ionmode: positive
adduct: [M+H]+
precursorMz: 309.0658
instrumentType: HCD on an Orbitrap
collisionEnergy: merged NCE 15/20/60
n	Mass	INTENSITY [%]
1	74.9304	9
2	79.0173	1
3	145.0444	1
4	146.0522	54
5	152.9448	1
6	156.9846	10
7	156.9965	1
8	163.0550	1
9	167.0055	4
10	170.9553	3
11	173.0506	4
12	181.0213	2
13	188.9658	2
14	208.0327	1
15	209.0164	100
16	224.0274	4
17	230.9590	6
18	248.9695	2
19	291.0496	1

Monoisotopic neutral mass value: 308.0589
Formula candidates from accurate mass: C12H10ClFN6O (-1.1 ppm), C9H19ClFO6P (-2.1 ppm), C9H16ClF3N2O2S (+3.9 ppm); 42 CHNOPSFCl formulas within 5 ppm
Empirical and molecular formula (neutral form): C12H10ClFN6O
Structure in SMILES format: c1cc(-c2ccc(CNn3nnnc3N)o2)cc(Cl)c1F
